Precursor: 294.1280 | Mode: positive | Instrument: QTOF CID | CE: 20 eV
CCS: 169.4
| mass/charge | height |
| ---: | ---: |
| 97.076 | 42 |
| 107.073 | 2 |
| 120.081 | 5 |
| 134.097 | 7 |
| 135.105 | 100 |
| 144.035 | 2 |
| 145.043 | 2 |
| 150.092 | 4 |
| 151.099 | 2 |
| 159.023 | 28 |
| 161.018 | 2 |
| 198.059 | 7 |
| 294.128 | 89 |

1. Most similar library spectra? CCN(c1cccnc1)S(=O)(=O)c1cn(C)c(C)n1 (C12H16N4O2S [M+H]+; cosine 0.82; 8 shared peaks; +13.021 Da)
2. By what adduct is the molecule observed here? [M+H]+
3. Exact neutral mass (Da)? 293.1198
4. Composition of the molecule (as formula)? C14H19N3O2S
5. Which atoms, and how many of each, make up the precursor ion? C14H20N3O2S+
6. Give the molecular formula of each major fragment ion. 198.059 C9H12NO2S+, 135.105 C9H13N+, 134.097 C9H12N+, 120.081 C8H10N+, 97.076 C5H9N2+
7. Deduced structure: Cc1nc(S(=O)(=O)Nc2cccc(C(C)C)c2)cn1C
